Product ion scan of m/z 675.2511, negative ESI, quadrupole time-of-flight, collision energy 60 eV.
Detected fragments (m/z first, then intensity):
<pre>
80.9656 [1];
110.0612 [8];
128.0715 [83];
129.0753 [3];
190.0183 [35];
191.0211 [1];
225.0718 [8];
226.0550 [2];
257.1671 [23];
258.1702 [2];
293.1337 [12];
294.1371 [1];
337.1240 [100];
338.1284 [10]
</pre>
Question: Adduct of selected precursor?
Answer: [2M-H]-
Question: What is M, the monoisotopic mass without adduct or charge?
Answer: 338.1300
Question: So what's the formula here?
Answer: C16H22N2O4S
Question: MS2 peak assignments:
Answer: 190.0183 C6H8NO4S-; 128.0715 C6H10NO2-; 110.0612 C6H8NO-
Question: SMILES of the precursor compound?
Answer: O=C(O)C1CCCN(S(=O)(=O)NCC2CC2c2ccccc2)C1
Question: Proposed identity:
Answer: 1-({[(1R,2R)-2-phenylcyclopropyl]methyl}sulfamoyl)piperidine-3-carboxylic acid
